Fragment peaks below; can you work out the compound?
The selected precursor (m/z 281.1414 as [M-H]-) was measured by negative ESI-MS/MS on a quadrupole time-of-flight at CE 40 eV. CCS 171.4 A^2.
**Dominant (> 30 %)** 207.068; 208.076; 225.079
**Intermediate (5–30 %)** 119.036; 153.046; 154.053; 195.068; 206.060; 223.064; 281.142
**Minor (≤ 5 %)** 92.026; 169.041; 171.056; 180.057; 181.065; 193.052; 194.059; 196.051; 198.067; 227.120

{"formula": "C16H18N4O", "smiles": "CC(C)(C)OCc1cccc(Nc2cncc(C#N)n2)c1"}
